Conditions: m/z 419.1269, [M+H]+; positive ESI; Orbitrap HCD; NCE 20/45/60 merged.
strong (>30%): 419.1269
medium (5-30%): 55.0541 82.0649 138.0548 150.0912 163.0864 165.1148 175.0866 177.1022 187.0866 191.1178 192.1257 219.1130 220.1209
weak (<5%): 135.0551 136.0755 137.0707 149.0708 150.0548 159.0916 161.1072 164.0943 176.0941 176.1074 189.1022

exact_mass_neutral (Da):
418.1199
Give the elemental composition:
C20H22N2O6S
What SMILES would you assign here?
COc1cc(NS(=O)(=O)c2ccc3c(c2)OCCO3)ccc1N1CCCCC1=O
